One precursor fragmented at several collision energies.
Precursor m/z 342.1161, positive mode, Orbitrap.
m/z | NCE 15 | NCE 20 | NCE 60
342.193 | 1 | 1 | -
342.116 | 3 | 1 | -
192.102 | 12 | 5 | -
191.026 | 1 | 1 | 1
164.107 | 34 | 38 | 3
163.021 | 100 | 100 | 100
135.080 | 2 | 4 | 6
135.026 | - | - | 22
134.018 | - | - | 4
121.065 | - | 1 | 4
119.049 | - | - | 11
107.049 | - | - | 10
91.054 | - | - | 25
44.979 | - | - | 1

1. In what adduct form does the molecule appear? [M+H]+
2. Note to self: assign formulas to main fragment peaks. 192.102 C11H14NO2+, 164.107 C10H14NO+, 163.021 C9H7OS+, 135.026 C8H7S+, 119.049 C8H7O+, 91.054 C7H7+
3. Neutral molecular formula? C19H19NO3S
4. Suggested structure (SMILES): CCOc1ccc(CC(=O)NCc2cc(-c3ccco3)cs2)cc1
